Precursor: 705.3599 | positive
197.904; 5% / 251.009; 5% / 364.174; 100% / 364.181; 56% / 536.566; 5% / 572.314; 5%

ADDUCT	[2M+Na]+
FORMULA	C18H23N5O2
INSTRUMENT	Bruker timsTOF Pro 2
COLLISION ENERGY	20 eV
CCS	269.1
